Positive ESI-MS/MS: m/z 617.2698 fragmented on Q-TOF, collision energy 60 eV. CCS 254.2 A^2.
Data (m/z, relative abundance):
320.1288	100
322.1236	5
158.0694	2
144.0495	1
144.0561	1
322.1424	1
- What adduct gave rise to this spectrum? [2M+Na]+
- Provide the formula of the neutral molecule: C15H23NO3S
- Molecular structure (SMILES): COc1cc(C)c(C)cc1S(=O)(=O)N1CCC(C)CC1
